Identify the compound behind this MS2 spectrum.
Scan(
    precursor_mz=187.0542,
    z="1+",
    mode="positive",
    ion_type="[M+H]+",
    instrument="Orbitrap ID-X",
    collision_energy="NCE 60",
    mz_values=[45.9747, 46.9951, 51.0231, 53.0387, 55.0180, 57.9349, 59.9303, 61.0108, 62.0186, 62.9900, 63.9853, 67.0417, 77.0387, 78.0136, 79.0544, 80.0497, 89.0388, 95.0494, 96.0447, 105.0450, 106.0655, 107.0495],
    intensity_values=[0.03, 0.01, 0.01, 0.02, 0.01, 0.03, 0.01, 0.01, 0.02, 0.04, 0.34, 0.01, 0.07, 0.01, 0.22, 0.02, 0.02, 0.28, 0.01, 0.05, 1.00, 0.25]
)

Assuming [M+H]+, what neutral mass results? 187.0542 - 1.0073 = 186.0469 Da.
5 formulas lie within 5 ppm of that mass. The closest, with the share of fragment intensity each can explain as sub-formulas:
C15H6 -0.1 ppm, 14%
C4H11FN2O3S -2.8 ppm, 19%
C7H10N2O2S +3.4 ppm, 98%
The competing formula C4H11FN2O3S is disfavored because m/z 79.0544, explained by C7H10N2O2S as C6H7+, is not a subformula ion of it.
Looks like C7H10N2O2S is the answer: fragments fit, +3.4 ppm, RDBE 4.
Given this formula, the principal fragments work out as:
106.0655 C7H8N+, loss of H3NO2S
79.0544 C6H7+, loss of CH4N2O2S
77.0387 C6H5+, loss of CH6N2O2S; phenyl
63.9853 H2NOS+, loss of C7H9NO
The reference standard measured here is mafenide, C7H10N2O2S, NCc1ccc(S(N)(=O)=O)cc1.
